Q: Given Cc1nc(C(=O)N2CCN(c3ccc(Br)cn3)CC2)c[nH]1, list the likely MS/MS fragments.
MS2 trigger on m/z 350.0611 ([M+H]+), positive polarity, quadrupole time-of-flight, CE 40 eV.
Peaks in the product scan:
81.046;7 C4H5N2+,108.056;4 C5H6N3+,109.040;100 C5H5N2O+,152.083;8 C7H10N3O+,198.987;79 C7H8BrN2+,225.003;3 C9H10BrN2+,242.029;22 C9H13BrN3+
CCS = 170.1
